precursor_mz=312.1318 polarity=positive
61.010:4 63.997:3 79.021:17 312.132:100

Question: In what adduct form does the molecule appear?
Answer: [M+Na]+
Question: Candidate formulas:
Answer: C15H19N3O3 (-0.2 ppm), C7H21ClFN7O2 (-1.2 ppm), C11H23F3NO2P (+2.5 ppm), C8H19N9OS (-2.6 ppm), C9H20N7O2P (+3.4 ppm); 11 CHNOPSFCl formulas within 5 ppm
Question: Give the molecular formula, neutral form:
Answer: C15H19N3O3
Question: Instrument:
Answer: Orbitrap ID-X
Question: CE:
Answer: NCE 20/45/60 merged
